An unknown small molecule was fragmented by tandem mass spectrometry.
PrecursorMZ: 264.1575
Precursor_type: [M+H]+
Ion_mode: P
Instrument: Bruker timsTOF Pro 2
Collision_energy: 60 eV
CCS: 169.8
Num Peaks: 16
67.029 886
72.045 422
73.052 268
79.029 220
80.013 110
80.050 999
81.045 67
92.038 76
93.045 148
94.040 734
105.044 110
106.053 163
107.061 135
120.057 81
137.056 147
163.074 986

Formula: C11H17N7O. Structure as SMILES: CC(Nc1ccc2nnnn2n1)C(=O)NC(C)(C)C.
